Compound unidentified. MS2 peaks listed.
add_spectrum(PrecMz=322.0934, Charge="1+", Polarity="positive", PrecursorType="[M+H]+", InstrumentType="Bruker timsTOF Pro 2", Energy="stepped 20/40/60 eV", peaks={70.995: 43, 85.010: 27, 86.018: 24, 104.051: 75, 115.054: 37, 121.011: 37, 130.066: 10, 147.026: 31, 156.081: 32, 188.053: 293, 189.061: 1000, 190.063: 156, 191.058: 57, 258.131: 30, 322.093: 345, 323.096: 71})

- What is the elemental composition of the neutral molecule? C16H19NO2S2
- 2D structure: Cc1nc(-c2ccccc2)sc1CS(=O)(=O)C1CCCC1
- Common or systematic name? 5-[(cyclopentanesulfonyl)methyl]-4-methyl-2-phenyl-1,3-thiazole
